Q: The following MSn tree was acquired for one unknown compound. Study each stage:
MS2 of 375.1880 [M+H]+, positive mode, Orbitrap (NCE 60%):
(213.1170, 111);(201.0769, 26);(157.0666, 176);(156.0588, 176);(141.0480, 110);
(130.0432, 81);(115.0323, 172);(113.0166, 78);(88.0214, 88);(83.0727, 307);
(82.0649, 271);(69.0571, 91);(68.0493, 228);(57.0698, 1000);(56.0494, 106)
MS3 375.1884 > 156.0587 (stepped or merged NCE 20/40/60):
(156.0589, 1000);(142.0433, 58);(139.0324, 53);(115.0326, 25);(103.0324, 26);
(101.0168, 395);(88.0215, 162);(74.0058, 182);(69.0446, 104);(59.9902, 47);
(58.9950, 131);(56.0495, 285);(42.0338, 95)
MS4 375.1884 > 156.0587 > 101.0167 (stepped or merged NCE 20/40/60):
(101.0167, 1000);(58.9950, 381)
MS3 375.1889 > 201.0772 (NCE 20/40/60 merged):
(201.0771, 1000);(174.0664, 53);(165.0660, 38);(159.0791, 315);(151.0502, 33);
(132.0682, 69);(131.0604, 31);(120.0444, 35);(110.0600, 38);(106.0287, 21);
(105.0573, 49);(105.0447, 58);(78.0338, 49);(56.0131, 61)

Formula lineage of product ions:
C16H31N4O2S2+ -(C10H21NO2S)-> C6H10N3S+ -(C3H5N)-> C3H5N2S+
- Neutral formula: C16H30N4O2S2
- Which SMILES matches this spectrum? CCc1nsc(N2CCCN(S(=O)(=O)CCCC(C)(C)C)CC2)n1
